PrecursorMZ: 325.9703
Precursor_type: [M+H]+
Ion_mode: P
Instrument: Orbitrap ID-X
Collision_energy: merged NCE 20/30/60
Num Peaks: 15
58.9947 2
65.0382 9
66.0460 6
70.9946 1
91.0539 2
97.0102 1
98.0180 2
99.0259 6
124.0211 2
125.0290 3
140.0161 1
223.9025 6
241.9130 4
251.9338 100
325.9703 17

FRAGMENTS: 251.9338 C6H7INS+, 66.0460 C5H6+, 65.0382 C5H5+
NEUTRAL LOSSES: C3H6O2 (C3H6O2 (methyl acetate or propionic acid)) to 251.9338
FORMULA: C9H12INO2S
GROUPS: ester; thiazole
SMILES: c1(I)nc(C(C)(C)C(=O)OCC)cs1
